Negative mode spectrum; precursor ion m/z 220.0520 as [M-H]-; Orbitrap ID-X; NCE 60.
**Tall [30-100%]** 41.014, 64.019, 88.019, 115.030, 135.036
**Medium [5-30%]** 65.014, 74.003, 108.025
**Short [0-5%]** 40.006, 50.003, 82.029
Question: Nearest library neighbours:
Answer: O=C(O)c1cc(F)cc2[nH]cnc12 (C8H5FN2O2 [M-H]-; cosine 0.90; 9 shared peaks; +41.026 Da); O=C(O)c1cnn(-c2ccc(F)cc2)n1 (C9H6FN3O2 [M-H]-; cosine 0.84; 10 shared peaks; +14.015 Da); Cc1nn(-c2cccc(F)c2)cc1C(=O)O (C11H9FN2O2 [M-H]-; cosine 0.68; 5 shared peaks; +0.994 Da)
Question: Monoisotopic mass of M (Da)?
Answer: 221.0601
Question: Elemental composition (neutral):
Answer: C10H8FN3O2
Question: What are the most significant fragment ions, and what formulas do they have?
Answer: 65.014 C3HN2-
Question: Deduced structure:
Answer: c1cc(F)ccc1-n1nc(C)c(C(=O)O)n1
